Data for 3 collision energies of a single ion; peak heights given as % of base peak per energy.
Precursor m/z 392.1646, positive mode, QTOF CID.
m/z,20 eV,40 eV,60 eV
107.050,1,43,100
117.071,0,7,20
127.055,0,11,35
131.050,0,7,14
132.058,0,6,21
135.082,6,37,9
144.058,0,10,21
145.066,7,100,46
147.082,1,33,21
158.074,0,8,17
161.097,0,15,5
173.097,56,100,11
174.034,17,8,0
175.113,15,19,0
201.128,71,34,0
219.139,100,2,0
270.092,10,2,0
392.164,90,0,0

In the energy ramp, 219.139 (C14H19O2+) starts as the base peak and 107.050 (C7H7O+) ends as it.
1. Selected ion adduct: [M+H]+
2. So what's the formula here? C19H25N3O4S
3. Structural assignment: c1cc(C2(CNc3ncccc3S(N)(=O)=O)CCOCC2)ccc1OCC
4. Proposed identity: 2-({[4-(4-ethoxyphenyl)oxan-4-yl]methyl}amino)pyridine-3-sulfonamide
